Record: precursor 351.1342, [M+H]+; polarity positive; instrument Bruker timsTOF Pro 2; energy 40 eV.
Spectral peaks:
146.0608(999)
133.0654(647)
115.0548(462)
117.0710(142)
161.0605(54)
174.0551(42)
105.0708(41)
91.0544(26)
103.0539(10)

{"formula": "C20H18N2O4", "smiles": "c1ccc2c(c1)C(NC(=O)CN1Cc3ccccc3C1=O)CC2C(=O)O"}
